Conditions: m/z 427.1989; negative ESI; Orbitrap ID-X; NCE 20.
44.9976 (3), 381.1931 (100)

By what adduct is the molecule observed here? [M+HCOO]-. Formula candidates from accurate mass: C20H34Cl2F2 (+0.4 ppm), C21H26N4O3 (+0.5 ppm), C17H31FO8 (+1.0 ppm), C16H27ClN8O (+2.8 ppm), C19H31N2O4P (-3.8 ppm); 31 CHNOPSFCl formulas within 5 ppm. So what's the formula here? C21H26N4O3. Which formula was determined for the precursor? C22H27N4O5-. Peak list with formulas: 381.1931 C21H25N4O3-. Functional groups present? amide; methoxy; benzene ring; pyridine; piperidine. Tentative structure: COc1cccc(C(=O)NCC(=O)NCC2CCN(c3ccncc3)CC2)c1.
